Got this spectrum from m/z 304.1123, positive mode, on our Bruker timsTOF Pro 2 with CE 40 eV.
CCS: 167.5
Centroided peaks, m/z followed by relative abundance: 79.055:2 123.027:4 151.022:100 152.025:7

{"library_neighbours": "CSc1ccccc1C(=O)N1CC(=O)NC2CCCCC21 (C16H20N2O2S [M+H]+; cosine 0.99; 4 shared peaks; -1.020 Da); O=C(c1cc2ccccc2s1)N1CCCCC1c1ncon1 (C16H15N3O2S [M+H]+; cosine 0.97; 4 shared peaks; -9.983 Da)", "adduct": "[M+H]+", "neutral_mass": "303.1041", "candidate_formulas": "C15H17N3O2S (+2.9 ppm), C13H19FNO4P (+4.8 ppm), C9H17ClF3N5O (-7.7 ppm), C7H16ClF2N7O2 (+9.3 ppm); 44 CHNOPSFCl formulas within 10 ppm", "formula": "C15H17N3O2S", "fragments": "151.022 C8H7OS+, 123.027 C7H7S+", "smiles": "Cc1nc(C2CCCN2C(=O)c2cc3c(s2)CCC3)no1", "name": "3-(1-{4H,5H,6H-cyclopenta[b]thiophene-2-carbonyl}pyrrolidin-2-yl)-5-methyl-1,2,4-oxadiazole"}
